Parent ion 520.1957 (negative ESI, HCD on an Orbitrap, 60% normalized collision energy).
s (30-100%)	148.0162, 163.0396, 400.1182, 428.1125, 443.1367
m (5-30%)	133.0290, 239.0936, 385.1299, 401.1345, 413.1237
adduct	[M+HCOO]-
formula	C28H29NO6
groups	amide, methoxy, benzene ring
smiles	COc1cc(C=Cc2ccc(NC(=O)C=Cc3cc(OC)c(OC)c(OC)c3)cc2)cc(OC)c1
name	STAT3-IN-1
